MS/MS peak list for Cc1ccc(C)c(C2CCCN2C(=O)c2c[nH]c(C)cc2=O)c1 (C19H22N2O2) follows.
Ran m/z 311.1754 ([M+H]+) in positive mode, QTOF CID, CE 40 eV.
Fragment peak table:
* 136.0398 (100)
* 159.1175 (56)
* 144.0939 (30)
* 131.0861 (19)
* 105.0703 (12)
* 119.0861 (11)
* 129.0704 (10)
* 117.0702 (8)
* 92.0495 (8)
* 80.0496 (5)
* 157.1015 (5)
* 108.0449 (5)
* 135.0553 (3)
* 91.0542 (3)
* 143.0857 (3)
* 142.0788 (3)
CCS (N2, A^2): 173.6
